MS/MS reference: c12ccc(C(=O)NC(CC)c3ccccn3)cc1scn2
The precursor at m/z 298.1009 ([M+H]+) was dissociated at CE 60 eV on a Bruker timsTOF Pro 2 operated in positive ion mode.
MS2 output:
**dominant, over 30%** 134.0063
**intermediate, 5 to 30%** 90.0342,92.0498,106.9953,120.0810,162.0026
**minor, up to 5%** 78.0342
